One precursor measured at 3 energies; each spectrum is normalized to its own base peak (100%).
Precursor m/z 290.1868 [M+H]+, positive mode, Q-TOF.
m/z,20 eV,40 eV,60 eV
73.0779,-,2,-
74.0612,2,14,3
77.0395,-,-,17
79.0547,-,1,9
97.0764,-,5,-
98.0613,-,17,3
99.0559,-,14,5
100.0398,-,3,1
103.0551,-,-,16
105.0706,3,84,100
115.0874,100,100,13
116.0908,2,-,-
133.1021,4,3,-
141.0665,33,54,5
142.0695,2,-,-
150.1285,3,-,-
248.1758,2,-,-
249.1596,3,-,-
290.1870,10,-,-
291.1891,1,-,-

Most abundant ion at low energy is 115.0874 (C5H11N2O+); at high energy it is 105.0706 (C8H9+).
For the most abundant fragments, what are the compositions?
141.0665 C6H9N2O2+; 115.0874 C5H11N2O+; 105.0706 C8H9+; 103.0551 C8H7+; 99.0559 C4H7N2O+; 98.0613 C5H8NO+; 77.0395 C6H5+; 74.0612 C3H8NO+
Determine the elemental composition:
C16H23N3O2
Candidate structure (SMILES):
CC(=O)NC1CN(C(=O)NCC(C)c2cccc(C)c2)C1
